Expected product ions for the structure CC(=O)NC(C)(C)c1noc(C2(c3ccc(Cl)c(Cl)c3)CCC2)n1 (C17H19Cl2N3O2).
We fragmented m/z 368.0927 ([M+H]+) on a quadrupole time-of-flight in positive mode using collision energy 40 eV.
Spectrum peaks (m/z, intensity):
# small peaks, below 5%
127.0549 [C10H7+], 214.0186, 309.0545 [C15H15Cl2N2O+]
# mid-size peaks, 5-30%
128.0622 [C10H8+], 129.0705 [C10H9+], 158.9774 [C7H5Cl2+], 163.0315 [C10H8Cl+], 184.9925 [C9H7Cl2+], 281.0252 [C13H11Cl2N2O+]
# big peaks, above 30% of base peak
164.0395 [C10H9Cl+], 170.9772 [C8H5Cl2+], 199.0083 [C10H9Cl2+]
Ion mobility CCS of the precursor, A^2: 182.9
